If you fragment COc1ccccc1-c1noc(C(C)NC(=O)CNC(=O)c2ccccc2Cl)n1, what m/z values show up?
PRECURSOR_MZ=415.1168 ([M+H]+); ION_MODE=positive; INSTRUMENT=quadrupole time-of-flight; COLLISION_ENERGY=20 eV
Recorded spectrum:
TALL, > 30 %: 196.0165 [C9H7ClNO2+]
MEDIUM, 5–30 %: 220.1084 [C11H14N3O2+], 168.0213 [C8H7ClNO+], 267.0535, 149.0713 [C8H9N2O+], 138.9948 [C7H4ClO+], 415.1175 [C20H20ClN4O4+]
SHORT, ≤ 5 %: 239.0583 [C11H12ClN2O2+], 203.0813 [C11H11N2O2+]
CCS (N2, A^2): 187.8
